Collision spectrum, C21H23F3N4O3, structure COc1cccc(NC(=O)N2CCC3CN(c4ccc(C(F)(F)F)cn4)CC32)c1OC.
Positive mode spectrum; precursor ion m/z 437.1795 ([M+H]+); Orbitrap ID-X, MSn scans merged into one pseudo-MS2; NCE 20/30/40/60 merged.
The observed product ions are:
#mz|INTENSITY|ion
437.1794|5|C21H24F3N4O3+
284.1005|100|C13H13F3N3O+
258.1211|19|C12H15F3N3+
256.1054|28|C12H13F3N3+
242.0534|7|
241.0946|6|C12H12F3N2+
239.0790|7|C12H10F3N2+
214.0586|19|
213.0633|23|C10H8F3N2+
175.0477|10|C7H6F3N2+
164.0316|14|
117.0571|7|
110.0599|6|C6H8NO+
96.0806|12|C6H10N+
94.0650|11|C6H8N+
82.0650|17|C5H8N+
